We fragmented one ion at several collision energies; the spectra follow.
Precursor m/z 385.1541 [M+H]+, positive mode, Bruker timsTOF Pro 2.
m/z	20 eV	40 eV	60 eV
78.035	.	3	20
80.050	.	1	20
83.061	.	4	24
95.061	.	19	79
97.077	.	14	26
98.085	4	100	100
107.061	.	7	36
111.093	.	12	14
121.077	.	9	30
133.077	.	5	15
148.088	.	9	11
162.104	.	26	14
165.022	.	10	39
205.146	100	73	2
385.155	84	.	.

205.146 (C11H17N4+) dominates at low energy and 98.085 (C5H10N2+) at high energy.
Fragments: 205.146 C11H17N4+; 165.022 C8H6ClN2+; 133.077 C8H9N2+; 121.077 C7H9N2+; 111.093 C6H11N2+; 98.085 C5H10N2+; 97.077 C5H9N2+; 95.061 C5H7N2+
Formula: C19H21ClN6O
Smiles: Nc1cc(CN2CCN(Cc3nc(-c4ccc(Cl)cc4)no3)CC2)ccn1
